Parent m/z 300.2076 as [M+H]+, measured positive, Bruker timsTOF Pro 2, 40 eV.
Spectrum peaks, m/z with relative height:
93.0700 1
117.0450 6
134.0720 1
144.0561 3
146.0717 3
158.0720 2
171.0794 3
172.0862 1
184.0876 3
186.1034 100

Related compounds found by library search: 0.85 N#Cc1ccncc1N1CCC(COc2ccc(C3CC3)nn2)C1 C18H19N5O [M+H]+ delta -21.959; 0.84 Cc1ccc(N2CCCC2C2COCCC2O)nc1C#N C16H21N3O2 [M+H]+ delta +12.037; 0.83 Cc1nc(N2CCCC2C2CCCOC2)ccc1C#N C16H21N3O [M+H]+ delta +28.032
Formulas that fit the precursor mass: C18H25N3O (+1.9 ppm), C8H26FN9S (-4.2 ppm), C12H27F2N3O3 (-5.8 ppm), C13H25F4N3 (+6.2 ppm); 11 CHNOPSFCl formulas within 10 ppm
What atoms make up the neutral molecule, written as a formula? C18H25N3O
Which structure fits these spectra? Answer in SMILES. Cc1ccc(N2CCCC2C2CCCCC2(C)O)nc1C#N
